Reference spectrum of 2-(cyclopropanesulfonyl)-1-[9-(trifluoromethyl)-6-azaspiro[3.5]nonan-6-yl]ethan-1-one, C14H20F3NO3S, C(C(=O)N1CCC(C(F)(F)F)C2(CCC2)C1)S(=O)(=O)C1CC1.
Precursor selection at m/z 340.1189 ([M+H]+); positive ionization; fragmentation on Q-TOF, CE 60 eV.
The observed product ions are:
154.1031 100
115.0358 64
113.0639 46
96.0815 41
109.0453 38
91.0549 28
164.0687 26
150.0532 26
